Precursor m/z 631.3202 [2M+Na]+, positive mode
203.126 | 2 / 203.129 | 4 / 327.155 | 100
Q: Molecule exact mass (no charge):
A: 304.1648
Q: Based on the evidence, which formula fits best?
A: C14H20N6O2
Q: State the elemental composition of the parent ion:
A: C28H40N12NaO4+
Q: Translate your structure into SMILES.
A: CCN1CCN(C(=O)Nc2cc(C)on2)CC1c1ncc[nH]1
Q: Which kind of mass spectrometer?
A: Bruker timsTOF Pro 2
Q: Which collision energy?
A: 20 eV
Q: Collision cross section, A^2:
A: 260.9
